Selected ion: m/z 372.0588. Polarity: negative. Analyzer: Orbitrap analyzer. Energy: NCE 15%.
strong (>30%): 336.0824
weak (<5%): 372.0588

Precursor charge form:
[M+Cl]-
State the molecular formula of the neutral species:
C15H16FN3O3S
Enter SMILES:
CN(C)S(=O)(=O)c1cccc(NC(=O)Cc2ccc(F)cn2)c1
